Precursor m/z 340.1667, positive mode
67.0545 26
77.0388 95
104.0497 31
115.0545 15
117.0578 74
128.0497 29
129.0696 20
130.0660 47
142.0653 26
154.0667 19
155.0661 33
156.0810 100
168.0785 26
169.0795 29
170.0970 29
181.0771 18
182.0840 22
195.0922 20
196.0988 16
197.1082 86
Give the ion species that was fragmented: [M+H]+. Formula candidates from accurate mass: C19H21N3O3 (+3.3 ppm), C14H19F2N7O (-7.3 ppm), C9H22ClF4N7 (+9.7 ppm); 44 CHNOPSFCl formulas within 10 ppm. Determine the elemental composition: C19H21N3O3. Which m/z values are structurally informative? 77.0388 = phenyl. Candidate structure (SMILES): O=C1CCC(C(=O)OCc2nn(-c3ccccc3)c3c2CCC3)CN1. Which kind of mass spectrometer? Bruker timsTOF Pro 2. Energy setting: 60 eV. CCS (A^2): 179.5.
